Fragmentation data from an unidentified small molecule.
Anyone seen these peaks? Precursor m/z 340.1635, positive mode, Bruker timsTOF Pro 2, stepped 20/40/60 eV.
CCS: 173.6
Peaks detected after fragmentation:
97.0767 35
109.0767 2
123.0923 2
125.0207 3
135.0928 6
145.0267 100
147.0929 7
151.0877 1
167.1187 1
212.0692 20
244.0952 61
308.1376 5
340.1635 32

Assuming [M+H]+, what neutral mass results? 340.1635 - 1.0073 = 339.1562 Da.
Formula: C17H20F3N3O, +1.1 ppm, RDBE 8 (one of 45 candidates at 10 ppm).
Formulas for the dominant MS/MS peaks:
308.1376 C16H17F3N3+, loss of methanol (CH4O)
244.0952 C12H13F3NO+, loss of C5H8N2
212.0692 C11H9F3N+, loss of C6H12N2O
145.0267 C7H4F3+, loss of C10H17N3O
97.0767 C5H9N2+, loss of C12H12F3NO
Identity: 2-[(2S,4R)-4-methoxy-1-[(2,4,5-trifluorophenyl)methyl]pyrrolidin-2-yl]-4,5-dimethyl-1H-imidazole, C17H20F3N3O, structure c1c(F)c(F)cc(F)c1CN1CC(OC)CC1c1nc(C)c(C)[nH]1.
